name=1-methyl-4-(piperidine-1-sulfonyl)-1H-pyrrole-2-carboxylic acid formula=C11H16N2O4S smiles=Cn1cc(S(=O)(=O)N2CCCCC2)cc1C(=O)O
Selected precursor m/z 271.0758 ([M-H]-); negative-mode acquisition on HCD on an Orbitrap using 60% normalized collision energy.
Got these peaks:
63.9620 999
64.9698 315
80.0501 85
81.0216 21
94.0294 129
96.9987 54
141.9963 804
143.0042 77
144.0120 147
148.0433 141
159.0231 21
